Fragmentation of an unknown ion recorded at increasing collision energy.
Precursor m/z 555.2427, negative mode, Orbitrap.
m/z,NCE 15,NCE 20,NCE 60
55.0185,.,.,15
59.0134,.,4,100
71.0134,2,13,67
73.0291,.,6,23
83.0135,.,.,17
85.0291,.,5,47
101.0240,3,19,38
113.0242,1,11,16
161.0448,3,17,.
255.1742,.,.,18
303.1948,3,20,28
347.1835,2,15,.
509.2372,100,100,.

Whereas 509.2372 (C26H37O10-) is the most intense fragment under gentle conditions, 59.0134 (C2H3O2-) prevails under harsh ones.
Which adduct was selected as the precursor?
[M+HCOO]-
Key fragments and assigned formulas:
509.2372 C26H37O10-, 347.1835 C20H27O5-, 303.1948 C19H27O3-, 255.1742 C18H23O-, 161.0448 C6H9O5-, 113.0242 C5H5O3-, 101.0240 C4H5O3-, 85.0291 C4H5O2-
What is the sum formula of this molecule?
C26H38O10
Can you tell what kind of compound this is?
Lipids and lipid-like molecules > Prenol lipids > Terpene glycosides
Molecular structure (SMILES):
C=C1CCC2C(C)(COC3OC(CO)C(O)C(O)C3O)C(O)CCC2(C)C1C(=O)CC1=CCOC1=O
